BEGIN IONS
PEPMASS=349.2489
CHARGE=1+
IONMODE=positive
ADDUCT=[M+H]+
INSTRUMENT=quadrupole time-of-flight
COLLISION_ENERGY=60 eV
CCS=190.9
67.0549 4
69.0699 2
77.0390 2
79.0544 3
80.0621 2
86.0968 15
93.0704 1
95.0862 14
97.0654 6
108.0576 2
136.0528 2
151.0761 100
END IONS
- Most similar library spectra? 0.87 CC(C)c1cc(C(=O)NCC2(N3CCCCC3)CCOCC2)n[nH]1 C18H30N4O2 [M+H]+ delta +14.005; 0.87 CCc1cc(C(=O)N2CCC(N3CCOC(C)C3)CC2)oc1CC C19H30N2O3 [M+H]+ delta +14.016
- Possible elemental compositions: C20H32N2O3 (+0.9 ppm), C13H32N8OS (-1.0 ppm), C18H37O4P (-3.8 ppm), C18H31F3N2O (+8.0 ppm); 16 CHNOPSFCl formulas within 10 ppm
- Based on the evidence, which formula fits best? C20H32N2O3
- What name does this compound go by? 4,5-diethyl-N-{[4-(piperidin-1-yl)oxan-4-yl]methyl}furan-2-carboxamide
- Report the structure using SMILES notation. N1(C2(CNC(=O)c3cc(CC)c(CC)o3)CCOCC2)CCCCC1
